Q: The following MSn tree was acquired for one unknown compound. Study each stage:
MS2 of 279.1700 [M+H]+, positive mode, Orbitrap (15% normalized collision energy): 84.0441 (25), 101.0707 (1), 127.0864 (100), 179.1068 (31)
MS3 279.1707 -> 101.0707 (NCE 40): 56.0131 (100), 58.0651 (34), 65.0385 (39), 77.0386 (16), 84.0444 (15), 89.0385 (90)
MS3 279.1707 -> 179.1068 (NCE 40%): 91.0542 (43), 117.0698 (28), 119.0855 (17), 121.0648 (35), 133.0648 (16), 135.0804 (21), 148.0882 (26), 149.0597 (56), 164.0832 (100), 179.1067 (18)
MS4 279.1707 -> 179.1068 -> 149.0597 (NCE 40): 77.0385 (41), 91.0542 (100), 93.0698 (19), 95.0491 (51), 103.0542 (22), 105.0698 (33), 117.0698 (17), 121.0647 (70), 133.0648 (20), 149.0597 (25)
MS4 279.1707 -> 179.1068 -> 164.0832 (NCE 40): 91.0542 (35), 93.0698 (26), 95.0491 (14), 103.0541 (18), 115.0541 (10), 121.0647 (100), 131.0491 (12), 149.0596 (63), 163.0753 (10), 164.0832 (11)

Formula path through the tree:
C15H23N2O3+ -(C11H14O2)-> C4H9N2O+
C15H23N2O3+ -(C4H8N2O)-> C11H15O2+ -(C2H6)-> C9H9O2+
C15H23N2O3+ -(C4H8N2O)-> C11H15O2+ -(CH3)-> C10H12O2+
Q: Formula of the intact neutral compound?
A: C15H22N2O3
Q: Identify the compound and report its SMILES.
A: COc1cc(C)c(C(C)NC(=O)N2CCC2)cc1OC
